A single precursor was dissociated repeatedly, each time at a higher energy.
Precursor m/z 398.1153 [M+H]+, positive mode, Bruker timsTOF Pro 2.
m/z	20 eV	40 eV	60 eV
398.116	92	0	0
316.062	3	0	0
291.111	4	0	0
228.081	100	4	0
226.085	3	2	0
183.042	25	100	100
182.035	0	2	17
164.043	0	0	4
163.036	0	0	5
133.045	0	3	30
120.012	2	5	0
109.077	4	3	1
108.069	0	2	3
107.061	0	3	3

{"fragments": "183.042 C10H6F3+", "formula": "C18H18F3N3O2S", "smiles": "n1cc(C2CS(=O)(=O)CCN2CC#Cc2ccc(C(F)(F)F)cc2)cn1C"}
